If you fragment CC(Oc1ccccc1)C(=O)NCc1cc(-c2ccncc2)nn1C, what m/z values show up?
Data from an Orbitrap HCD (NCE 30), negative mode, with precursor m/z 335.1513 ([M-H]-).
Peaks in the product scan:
strong (>30%): 93.0339 [C6H5O-] 158.0714 [C9H8N3-]
medium (5-30%): 54.0343 [C3H4N-] 73.0288 [C3H5O2-] 202.0612 263.1291 [C16H15N4-]
weak (<5%): 41.9980 [CNO-] 103.0297
